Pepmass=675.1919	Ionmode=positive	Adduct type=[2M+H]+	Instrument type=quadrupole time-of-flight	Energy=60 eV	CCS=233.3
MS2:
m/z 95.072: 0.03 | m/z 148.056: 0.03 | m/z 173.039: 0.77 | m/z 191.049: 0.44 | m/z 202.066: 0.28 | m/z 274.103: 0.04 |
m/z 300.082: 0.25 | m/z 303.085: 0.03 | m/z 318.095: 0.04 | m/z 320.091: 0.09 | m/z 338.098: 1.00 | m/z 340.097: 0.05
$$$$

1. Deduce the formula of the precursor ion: C24H35F4N6O8S2+
2. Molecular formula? C12H17F2N3O4S
3. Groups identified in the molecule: carboxylic acid, sulfonamide, piperidine, imidazole
4. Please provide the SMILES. O=C(O)C1CN(S(=O)(=O)c2cn(CC)c(C)n2)CCC1(F)F
